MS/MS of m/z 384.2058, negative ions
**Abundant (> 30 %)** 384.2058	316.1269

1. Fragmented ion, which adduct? [M+Cl]-
2. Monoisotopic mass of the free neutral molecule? 349.2365
3. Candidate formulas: C17H33F2N3S (+0.2 ppm), C19H31N3O3 (-0.4 ppm), C14H32ClN7O (+2.0 ppm); 8 CHNOPSFCl formulas within 5 ppm
4. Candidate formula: C19H31N3O3
5. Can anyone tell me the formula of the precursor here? C19H31ClN3O3-
6. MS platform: Orbitrap ID-X
7. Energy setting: NCE 20
